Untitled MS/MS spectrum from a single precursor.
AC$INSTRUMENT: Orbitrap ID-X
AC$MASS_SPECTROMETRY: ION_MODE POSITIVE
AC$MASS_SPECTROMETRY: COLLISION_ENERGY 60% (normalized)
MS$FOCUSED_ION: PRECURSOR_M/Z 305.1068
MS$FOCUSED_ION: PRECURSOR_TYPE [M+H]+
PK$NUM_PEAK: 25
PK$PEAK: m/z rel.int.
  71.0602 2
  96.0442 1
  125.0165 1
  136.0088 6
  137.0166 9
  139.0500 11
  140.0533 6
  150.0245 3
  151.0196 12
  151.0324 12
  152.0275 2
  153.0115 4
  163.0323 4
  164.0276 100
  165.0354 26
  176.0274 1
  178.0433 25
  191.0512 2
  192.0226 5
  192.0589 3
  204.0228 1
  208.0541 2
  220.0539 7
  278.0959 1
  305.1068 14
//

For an [M+H]+ ion, the uncharged species has mass 305.1068 - 1.0073 = 304.0995 Da.
Within 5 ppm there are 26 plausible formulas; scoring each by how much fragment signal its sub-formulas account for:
C14H16N4O2S +0.4 ppm, 98%
C9H17ClN8S +3.2 ppm, 91%
C11H17FN4O3S -3.3 ppm, 92%
C11H14F2N4O4 +4.0 ppm, 81%
Of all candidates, C14H16N4O2S explains the product ions best (+0.4 ppm, RDBE 9).
Product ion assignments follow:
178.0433 C8H8N3S+, loss of C6H9NO2
165.0354 C7H7N3S+, loss of C7H10NO2
164.0276 C7H6N3S+, loss of C7H11NO2
151.0196 C6H5N3S+, loss of C8H12NO2
139.0500 C6H7N2O2+, loss of C8H10N2S
Annotation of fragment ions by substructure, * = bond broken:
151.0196 *N(*)c1nc2cnccc2s1
Formula C14H16N4O2S - structure O=C(NC1CC1)C1CN(c2nc3cnccc3s2)CCO1.
